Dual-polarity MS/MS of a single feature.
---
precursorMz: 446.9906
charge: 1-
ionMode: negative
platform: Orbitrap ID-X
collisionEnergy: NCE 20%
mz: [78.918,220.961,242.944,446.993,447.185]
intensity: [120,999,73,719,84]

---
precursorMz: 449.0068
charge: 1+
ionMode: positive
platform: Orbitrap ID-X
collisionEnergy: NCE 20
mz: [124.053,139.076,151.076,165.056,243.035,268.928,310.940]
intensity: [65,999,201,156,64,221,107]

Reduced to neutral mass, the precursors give 447.9979 from 446.9906 as [M-H]-, 447.9995 from 449.0068 as [M+H]+.
FORMULA	C20H17BrO5S
FRAGMENTS	from the [M-H]- precursor, 78.918 Br-
SMILES	COc1ccc(C(=O)CS(=O)(=O)c2ccc(Br)c3ccccc23)cc1OC
